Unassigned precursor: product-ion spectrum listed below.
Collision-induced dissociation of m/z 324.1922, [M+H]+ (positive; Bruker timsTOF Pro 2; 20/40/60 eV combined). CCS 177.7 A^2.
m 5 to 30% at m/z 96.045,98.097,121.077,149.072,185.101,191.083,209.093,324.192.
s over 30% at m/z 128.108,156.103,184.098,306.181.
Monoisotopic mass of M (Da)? 323.1845
What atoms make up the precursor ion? C16H26N3O4+
Identify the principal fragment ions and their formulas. 184.098 C9H14NO3+, 156.103 C8H14NO2+, 128.108 C7H14NO+
State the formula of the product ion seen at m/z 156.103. C8H14NO2+
m/z 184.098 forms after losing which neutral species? C7H12N2O
Elemental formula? C16H25N3O4
Total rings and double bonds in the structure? 6
Key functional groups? amide, lactam, methoxy
Library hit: N-[(3-ethyl-5-methyl-1,2-oxazol-4-yl)methyl]-2-(3-methoxy-2-oxoazepan-1-yl)acetamide
2D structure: CCc1noc(C)c1CNC(=O)CN1CCCCC(OC)C1=O
